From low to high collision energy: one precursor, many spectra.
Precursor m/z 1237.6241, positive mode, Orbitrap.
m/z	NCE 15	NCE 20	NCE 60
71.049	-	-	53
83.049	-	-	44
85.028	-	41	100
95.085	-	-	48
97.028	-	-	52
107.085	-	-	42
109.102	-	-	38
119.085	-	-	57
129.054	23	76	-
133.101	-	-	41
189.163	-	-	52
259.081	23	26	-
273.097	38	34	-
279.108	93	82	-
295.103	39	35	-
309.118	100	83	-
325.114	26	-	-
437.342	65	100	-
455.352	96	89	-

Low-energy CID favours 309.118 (C12H21O9+), whereas high-energy CID favours 85.028 (C4H5O2+).
Fragmented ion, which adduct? [M+H]+. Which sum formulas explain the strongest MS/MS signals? 325.114 C12H21O10+; 309.118 C12H21O9+; 295.103 C11H19O9+; 279.108 C11H19O8+; 273.097 C12H17O7+; 259.081 C11H15O7+; 129.054 C6H9O3+; 97.028 C5H5O2+. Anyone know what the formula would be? C59H96O27. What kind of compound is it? Prenol lipids / Terpene glycosides. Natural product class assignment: Terpenoids; Triterpenoids; Oleanane triterpenoids. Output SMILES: CC1OC(OC2C(CO)OC(OCC3OC(OC(=O)C45CCC(C)(C)CC4C4=CCC6C7(C)CCC(OC8OCC(O)C(OC9OC(CO)C(O)C(O)C9O)C8O)C(C)(CO)C7CCC6(C)C4(C)CC5)C(O)C(O)C3O)C(O)C2O)C(O)C(O)C1O. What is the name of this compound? leiyemudanoside B. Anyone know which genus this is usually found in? Akebia.
